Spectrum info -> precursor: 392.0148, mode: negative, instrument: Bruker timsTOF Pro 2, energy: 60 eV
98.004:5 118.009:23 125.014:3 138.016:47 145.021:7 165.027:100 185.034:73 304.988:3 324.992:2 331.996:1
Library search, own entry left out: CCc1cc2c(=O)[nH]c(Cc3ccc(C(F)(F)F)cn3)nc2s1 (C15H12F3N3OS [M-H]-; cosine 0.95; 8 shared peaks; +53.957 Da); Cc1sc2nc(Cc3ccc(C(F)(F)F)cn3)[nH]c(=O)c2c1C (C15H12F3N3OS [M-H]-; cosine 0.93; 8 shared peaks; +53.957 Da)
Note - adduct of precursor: [M-H]-
Exact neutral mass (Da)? 393.0217
What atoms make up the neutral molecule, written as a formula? C17H10F3N3OS2
Elemental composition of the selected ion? C17H9F3N3OS2-
Identify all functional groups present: pyridine; thiophene; pyrimidine; trifluoromethyl
Structure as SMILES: O=c1[nH]c(Cc2ccc(C(F)(F)F)cn2)nc2scc(-c3cccs3)c12
